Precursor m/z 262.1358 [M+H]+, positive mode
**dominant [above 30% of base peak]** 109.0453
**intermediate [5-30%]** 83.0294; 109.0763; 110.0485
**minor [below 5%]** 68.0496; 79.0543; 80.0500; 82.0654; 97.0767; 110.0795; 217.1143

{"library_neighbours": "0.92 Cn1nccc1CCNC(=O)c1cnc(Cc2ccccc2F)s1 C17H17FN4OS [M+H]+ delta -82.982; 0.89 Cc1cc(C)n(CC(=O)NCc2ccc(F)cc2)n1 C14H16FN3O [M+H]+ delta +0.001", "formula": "C14H16FN3O", "fragments": "109.0763 C6H9N2+, 109.0453 C7H6F+", "smiles": "Cc1cc(C)n(CC(=O)NCc2ccccc2F)n1", "instrument": "Bruker timsTOF Pro 2", "collision_energy": "40 eV", "ccs": "162.2"}
